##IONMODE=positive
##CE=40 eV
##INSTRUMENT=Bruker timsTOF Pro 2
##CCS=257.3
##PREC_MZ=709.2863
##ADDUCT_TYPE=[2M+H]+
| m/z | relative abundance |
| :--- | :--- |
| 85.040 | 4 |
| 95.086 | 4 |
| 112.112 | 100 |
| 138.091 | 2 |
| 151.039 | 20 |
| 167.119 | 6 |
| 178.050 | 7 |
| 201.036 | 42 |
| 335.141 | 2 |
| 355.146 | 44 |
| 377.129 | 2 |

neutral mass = 354.1391
precursor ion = C34H41F4N4O8+
fragments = 355.146 C17H21F2N2O4+, 201.036 C9H7F2O3+, 178.050 C9H8NO3+, 151.039 C8H7O3+, 112.112 C7H14N+, 95.086 C7H11+, 85.040 C3H5N2O+
formula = C17H20F2N2O4
rdbe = 8
groups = urea, benzene ring
smiles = O=C(NCc1cc2c(cc1OC(F)F)OCO2)NCC1(C2CC2)CC1
